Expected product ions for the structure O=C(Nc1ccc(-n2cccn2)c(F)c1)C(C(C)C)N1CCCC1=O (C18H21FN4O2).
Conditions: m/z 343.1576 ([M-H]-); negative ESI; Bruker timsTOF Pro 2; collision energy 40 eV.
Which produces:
| Product m/z | abundance % |
| ---: | ---: |
| 343.1577 | 59 |
| 299.0949 | 9 |
| 202.0427 | 12 |
| 182.0369 | 4 |
| 176.0634 | 100 |
| 175.0311 | 11 |
| 155.0485 | 2 |
| 84.0457 | 18 |
CCS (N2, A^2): 187.2
